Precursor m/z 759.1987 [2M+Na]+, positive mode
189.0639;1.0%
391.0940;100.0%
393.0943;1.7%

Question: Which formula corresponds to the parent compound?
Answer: C16H20N2O6S
Question: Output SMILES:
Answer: COc1cccc(OC)c1S(=O)(=O)N(C)CC(=O)NCc1ccco1
Question: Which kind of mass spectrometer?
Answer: Bruker timsTOF Pro 2
Question: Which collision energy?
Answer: stepped 20/40/60 eV
Question: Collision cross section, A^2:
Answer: 263.7
